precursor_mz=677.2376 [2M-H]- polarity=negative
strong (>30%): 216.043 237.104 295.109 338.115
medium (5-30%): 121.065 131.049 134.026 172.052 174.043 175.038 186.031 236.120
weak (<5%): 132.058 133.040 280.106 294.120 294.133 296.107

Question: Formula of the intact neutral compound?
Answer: C18H17N3O4
Question: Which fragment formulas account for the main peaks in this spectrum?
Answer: 338.115 C18H16N3O4-, 216.043 C10H6N3O3-, 172.052 C9H6N3O-
Question: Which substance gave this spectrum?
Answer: 2-(2,5-dimethylphenoxy)-N-[3-(5-oxo-4,5-dihydro-1,2,4-oxadiazol-3-yl)phenyl]acetamide
Question: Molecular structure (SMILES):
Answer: Cc1ccc(C)c(OCC(=O)Nc2cccc(-c3noc(=O)[nH]3)c2)c1
Question: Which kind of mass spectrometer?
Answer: Bruker timsTOF Pro 2
Question: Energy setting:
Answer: 60 eV
Question: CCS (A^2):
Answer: 263.8
